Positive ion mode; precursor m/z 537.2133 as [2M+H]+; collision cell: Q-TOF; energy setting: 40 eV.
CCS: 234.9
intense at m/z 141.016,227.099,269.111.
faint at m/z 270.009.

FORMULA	C13H14F2N2O2
SMILES	CC(=O)N1CCN(C(=O)c2ccc(F)cc2F)CC1
